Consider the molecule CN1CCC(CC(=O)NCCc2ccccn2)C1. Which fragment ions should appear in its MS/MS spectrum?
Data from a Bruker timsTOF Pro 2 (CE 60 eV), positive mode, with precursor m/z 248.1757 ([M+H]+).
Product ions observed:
* m=126.092 h=6.3 C7H12NO+
* m=106.066 h=61.5 C7H8N+
* m=96.081 h=9.5 C6H10N+
* m=94.066 h=11.1 C6H8N+
* m=93.058 h=2.4 C6H7N+
* m=83.073 h=35.1 C5H9N+
* m=82.066 h=100.0 C5H8N+
* m=81.058 h=3.1 C5H7N+
* m=80.050 h=7.3 C5H6N+
* m=78.034 h=23.9 C5H4N+
* m=77.039 h=3.0 C6H5+
* m=69.034 h=2.4 C4H5O+
* m=67.042 h=3.7 C4H5N+
Ion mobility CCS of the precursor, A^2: 161.4
